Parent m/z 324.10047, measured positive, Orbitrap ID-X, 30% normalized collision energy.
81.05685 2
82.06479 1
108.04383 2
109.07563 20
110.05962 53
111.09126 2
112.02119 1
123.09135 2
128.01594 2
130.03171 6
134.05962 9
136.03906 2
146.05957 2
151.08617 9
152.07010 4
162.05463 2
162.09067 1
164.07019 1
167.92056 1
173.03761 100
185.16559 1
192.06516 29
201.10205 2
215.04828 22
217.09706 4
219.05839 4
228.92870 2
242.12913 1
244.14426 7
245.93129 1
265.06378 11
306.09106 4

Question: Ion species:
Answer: [M+H]+
Question: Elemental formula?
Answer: C14H17N3O4S
Question: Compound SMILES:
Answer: N1C(C)=C(CCC(=O)Nc2ccc(O)cc2)C(C)=NS1(=O)=O
